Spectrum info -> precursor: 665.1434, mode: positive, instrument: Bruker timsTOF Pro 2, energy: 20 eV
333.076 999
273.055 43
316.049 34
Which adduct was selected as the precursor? [2M+H]+. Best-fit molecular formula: C12H16N2O7S. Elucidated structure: COC(=O)C(CO)NS(=O)(=O)c1ccc(OC)c(C(N)=O)c1.
